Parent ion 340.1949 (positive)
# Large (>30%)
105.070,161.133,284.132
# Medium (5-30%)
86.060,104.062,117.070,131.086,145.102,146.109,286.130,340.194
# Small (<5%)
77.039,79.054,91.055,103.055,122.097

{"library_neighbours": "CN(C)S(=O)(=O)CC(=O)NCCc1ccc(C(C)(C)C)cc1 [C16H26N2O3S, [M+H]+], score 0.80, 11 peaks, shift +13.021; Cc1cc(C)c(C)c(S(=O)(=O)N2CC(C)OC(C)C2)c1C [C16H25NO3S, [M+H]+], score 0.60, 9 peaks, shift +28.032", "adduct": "[M+H]+", "candidate_formulas": "C18H27ClFN3 (-0.4 ppm), C18H29NO3S (+2.4 ppm), C16H26FN5S (-4.9 ppm), C10H26ClN9O2 (-6.4 ppm), C16H28F3NOS (+9.6 ppm); 27 CHNOPSFCl formulas within 10 ppm", "formula": "C18H29NO3S", "fragments": "284.132 C14H22NO3S+, 161.133 C12H17+, 146.109 C11H14+, 145.102 C11H13+, 131.086 C10H11+, 105.070 C8H9+, 104.062 C8H8+, 86.060 C4H8NO+", "groups": "amide, sulfone, benzene ring", "smiles": "CCCS(=O)(=O)C(C)C(=O)NCCc1ccc(C(C)(C)C)cc1", "instrument": "Bruker timsTOF Pro 2", "collision_energy": "stepped 20/40/60 eV", "ccs": "185.2"}
